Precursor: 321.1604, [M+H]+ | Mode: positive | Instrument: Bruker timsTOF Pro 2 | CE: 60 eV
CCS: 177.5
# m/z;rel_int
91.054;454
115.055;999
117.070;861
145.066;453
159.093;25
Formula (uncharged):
C20H20N2O2
Enter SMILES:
O=C(Nc1ccccc1N1CCCC1=O)c1ccc2c(c1)CCC2
